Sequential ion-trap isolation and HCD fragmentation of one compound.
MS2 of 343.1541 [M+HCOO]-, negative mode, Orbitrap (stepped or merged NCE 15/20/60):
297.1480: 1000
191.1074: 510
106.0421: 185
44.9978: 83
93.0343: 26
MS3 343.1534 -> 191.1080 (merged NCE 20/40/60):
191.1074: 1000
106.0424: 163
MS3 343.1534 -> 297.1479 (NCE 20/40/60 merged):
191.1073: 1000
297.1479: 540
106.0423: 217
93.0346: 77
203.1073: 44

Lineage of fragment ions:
C20H23O5- -(C8H8O3)-> C12H15O2-
C20H23O5- -(CH2O2)-> C19H21O3-
1. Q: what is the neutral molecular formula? C19H22O3
2. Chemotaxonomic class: Linear diarylheptanoids
3. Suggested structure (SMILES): O=C(CCCCc1ccc(O)cc1)CCc1ccc(O)cc1
4. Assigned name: Acerogenin G
